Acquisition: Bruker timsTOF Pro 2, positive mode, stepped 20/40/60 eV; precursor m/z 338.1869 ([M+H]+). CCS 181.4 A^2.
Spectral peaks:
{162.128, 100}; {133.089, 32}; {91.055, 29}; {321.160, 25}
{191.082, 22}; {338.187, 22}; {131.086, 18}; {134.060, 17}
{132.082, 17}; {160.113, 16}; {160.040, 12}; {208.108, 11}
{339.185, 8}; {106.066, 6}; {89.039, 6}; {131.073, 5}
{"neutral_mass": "337.1790", "neutral_losses": "H3N (ammonia) to 321.160", "formula": "C20H23N3O2", "rdbe": "11", "smiles": "CN(CC1(c2ccccc2)CC1)C(=O)NCc1cccc(C(N)=O)c1"}
